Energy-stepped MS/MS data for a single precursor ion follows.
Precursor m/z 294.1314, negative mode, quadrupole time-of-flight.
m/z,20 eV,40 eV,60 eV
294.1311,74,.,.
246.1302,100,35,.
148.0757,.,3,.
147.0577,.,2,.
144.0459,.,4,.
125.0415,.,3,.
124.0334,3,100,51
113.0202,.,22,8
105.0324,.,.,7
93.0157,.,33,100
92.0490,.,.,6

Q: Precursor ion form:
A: [M-H]-
Q: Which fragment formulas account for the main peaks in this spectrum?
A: 246.1302 C15H17FNO-, 113.0202 C6H3F2-
Q: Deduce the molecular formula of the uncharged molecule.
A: C16H19F2NO2
Q: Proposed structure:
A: O=C(O)C1CC2CCCCC2N1Cc1ccc(F)cc1F
Q: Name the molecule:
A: 1-[(2,4-difluorophenyl)methyl]-octahydro-1H-indole-2-carboxylic acid
